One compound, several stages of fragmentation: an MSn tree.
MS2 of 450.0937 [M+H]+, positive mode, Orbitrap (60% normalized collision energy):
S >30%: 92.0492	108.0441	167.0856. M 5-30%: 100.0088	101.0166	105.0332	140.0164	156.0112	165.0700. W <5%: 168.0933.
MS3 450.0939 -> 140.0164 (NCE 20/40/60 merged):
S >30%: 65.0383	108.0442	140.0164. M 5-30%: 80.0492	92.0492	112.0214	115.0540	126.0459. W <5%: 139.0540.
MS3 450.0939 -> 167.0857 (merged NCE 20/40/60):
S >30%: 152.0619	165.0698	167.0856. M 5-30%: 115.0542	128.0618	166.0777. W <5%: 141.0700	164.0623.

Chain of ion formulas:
C23H20N3O3S2+ -(C17H14N2O2S)-> C6H6NOS+
C23H20N3O3S2+ -(C10H9N3O3S2)-> C13H11+
{"formula": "C23H19N3O3S2", "smiles": "c1ccccc1C(C(=O)Nc1ccc(S(=O)(=O)Nc2nccs2)cc1)c1ccccc1"}
